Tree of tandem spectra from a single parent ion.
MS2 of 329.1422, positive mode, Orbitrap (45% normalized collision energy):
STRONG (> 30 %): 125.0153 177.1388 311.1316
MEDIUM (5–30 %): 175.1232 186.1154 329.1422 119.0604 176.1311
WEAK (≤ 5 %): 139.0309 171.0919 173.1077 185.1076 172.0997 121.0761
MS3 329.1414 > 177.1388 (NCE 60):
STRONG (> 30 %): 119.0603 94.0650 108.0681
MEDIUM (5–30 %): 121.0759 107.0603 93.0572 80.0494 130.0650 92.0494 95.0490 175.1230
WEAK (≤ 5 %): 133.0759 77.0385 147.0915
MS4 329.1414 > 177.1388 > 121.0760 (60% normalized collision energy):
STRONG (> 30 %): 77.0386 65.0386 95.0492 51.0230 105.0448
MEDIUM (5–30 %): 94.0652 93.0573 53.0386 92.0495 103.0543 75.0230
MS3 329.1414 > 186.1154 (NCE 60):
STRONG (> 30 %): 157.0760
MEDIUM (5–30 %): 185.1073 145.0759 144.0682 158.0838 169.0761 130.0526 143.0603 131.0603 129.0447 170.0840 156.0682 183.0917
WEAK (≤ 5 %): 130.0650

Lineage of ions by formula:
C19H22ClN2O+ -(C8H5ClO)-> C11H17N2+ -(C4H8)-> C7H9N2+
C19H22ClN2O+ -(C7H8ClO)-> C12H14N2+
ADDUCT	[M+H]+
FORMULA	C19H21ClN2O
SMILES	O=C(Cc1ccc(Cl)cc1)Nc1ccccc1N1CCCCC1
